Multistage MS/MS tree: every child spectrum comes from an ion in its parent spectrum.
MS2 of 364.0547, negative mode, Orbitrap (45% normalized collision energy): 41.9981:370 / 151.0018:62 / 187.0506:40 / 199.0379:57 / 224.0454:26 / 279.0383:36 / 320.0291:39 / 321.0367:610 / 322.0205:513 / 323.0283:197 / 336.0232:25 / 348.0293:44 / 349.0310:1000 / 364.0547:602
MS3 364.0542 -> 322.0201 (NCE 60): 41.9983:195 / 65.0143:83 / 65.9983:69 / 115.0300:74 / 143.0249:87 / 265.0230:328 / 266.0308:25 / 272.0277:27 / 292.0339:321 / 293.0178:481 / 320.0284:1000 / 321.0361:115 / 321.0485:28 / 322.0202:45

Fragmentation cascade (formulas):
C19H11FN3O2S- -(C2H4N)-> C17H7FN2O2S-
Q: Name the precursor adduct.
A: [M-H]-
Q: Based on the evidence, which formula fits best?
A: C19H12FN3O2S
Q: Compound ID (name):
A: Afizagabar
Q: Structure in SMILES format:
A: c12cccc(F)c1cc(C1=NN=C(C)Cc3cc4[nH]c(=O)oc4cc31)s2
